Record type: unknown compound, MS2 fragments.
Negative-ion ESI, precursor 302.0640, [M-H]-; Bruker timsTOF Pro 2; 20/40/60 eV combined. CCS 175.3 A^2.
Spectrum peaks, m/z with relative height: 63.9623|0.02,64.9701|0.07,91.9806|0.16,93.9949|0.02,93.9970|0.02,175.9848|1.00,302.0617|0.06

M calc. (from [M-H]-): 302.0640 + 1.0073 = 303.0713 Da
Candidates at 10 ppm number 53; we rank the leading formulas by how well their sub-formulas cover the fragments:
C11H17N3O3S2 +0.5 ppm, 100%
C8H18FN3O4S2 -3.3 ppm, 100%
C8H15F2N3O5S +4.1 ppm, 100%
Tie-break: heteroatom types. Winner C11H17N3O3S2 (+0.5 ppm, RDBE 5); runner-up C8H18FN3O4S2 needs more element kinds.
Explained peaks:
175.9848 C5H6NO2S2-, loss of C6H10N2O
91.9806 CH2NO2S-, loss of C10H14N2OS
64.9701 HO2S-, loss of C11H15N3OS
Substructure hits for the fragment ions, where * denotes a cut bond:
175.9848 *c1cc(S(=O)(=O)NC)cs1
91.9806 *S(=O)(=O)NC
Taken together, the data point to CNS(=O)(=O)c1csc(C(=O)N2CCCC2CN)c1 (C11H17N3O3S2).
